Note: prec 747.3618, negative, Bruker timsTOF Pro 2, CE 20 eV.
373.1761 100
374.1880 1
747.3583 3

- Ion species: [2M-H]-
- Formula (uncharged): C20H26N2O5
- Which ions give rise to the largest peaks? 373.1761 C20H25N2O5-
- What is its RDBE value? 9
